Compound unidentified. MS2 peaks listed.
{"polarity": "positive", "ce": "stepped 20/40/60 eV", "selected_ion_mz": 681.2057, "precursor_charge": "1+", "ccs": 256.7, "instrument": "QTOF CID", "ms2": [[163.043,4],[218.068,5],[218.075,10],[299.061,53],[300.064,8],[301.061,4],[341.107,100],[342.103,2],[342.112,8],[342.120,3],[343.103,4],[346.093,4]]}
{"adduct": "[2M+H]+", "formula": "C14H17FN4O3S", "groups": "amide; sulfonamide; benzene ring; pyrazole; aryl fluoride", "smiles": "CC(C)NS(=O)(=O)c1ccc(F)c(C(=O)Nc2cnn(C)c2)c1"}
